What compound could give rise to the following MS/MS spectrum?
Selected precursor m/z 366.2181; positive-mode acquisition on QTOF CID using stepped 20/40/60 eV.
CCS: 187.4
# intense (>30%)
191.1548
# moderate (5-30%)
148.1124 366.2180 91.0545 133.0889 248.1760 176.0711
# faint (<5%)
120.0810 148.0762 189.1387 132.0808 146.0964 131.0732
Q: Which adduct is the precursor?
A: [M+H]+
Q: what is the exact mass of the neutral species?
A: 365.2103
Q: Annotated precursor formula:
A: C22H28N3O2+
Q: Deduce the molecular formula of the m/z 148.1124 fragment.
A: C10H14N+
Q: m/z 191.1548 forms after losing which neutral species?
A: C10H9NO2
Q: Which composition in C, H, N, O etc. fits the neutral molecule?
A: C22H27N3O2
Q: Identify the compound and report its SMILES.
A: Cc1cccc(N2CCN(C(=O)CNC(=O)Cc3ccccc3)CC2)c1C
